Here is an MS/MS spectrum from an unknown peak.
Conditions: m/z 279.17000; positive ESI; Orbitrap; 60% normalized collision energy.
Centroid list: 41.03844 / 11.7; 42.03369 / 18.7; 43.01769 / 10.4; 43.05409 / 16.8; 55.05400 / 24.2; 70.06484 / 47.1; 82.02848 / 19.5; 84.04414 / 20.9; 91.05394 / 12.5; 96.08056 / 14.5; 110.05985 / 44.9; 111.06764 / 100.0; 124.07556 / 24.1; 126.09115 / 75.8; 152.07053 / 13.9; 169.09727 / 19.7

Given [M+H]+, one obtains M = 279.17000 - 1.0073 = 278.1627 Da.
Mass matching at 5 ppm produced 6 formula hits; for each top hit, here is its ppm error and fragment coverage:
C15H22N2O3 -1.1 ppm, 100%
C10H23ClN6O +1.9 ppm, 75%
C9H23N6O2P +2.6 ppm, 94%
C8H22N8OS -3.6 ppm, 94%
C8H19FN8O2 +4.4 ppm, 94%
Chosen: C15H22N2O3. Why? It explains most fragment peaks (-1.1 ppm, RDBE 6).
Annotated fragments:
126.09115 C7H12NO+, loss of C8H11NO2
111.06764 C6H9NO+, loss of C9H14NO2
110.05985 C6H8NO+, loss of C9H15NO2
70.06484 C4H8N+, loss of C11H15NO3
55.05400 C4H7+, loss of C11H16N2O3
Bond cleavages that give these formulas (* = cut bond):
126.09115 *NC1CCOC1C1CC1
55.05400 *C(*)C1CC1
Structure: Cc1nc(C(C)C)oc1C(=O)NC1CCOC1C1CC1 (C15H22N2O3).
Isomeric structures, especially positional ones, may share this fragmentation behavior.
